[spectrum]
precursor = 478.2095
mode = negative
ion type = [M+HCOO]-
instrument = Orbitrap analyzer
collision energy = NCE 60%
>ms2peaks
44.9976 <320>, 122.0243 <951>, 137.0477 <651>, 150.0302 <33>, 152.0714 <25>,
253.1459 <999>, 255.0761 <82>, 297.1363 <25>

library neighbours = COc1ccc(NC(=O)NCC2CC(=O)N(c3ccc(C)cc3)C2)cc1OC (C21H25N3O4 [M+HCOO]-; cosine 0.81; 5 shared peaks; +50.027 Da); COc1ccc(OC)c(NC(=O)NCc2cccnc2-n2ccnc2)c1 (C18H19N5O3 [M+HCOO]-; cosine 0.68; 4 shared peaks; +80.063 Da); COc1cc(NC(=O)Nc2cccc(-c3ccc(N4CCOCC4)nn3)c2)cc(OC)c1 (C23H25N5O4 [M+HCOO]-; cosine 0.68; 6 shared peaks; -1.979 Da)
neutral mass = 433.2114
formula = C24H27N5O3
precursor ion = C25H28N5O5-
smiles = COc1ccc(NC(=O)Nc2cccc(-c3ccc(N4CCCCC4)nn3)c2)c(OC)c1
name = 3-(2,4-DIMETHOXYPHENYL)-1-{3-[6-(PIPERIDIN-1-YL)PYRIDAZIN-3-YL]PHENYL}UREA
